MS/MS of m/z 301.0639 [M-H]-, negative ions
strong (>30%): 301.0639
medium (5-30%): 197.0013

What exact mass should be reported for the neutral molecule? 302.0710
What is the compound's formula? C17H15ClO3
Major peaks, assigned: 197.0013 C9H6ClO3-
Proposed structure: O=C(C=Cc1ccc(Cl)c(O)c1)OCCc1ccccc1
Instrument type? Orbitrap ID-X
Energy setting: NCE 20
